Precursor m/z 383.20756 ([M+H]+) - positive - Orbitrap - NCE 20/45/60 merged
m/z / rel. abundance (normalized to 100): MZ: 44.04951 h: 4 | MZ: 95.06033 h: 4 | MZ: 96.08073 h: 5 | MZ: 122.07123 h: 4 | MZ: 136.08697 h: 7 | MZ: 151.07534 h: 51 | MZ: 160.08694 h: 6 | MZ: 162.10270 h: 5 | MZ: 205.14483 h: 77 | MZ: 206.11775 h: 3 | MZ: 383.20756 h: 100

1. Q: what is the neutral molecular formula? C21H26N4O3
2. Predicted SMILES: COc1ccc(CC(=O)N2CC3CN(c4nccc(C)n4)CC3C2)cc1OC
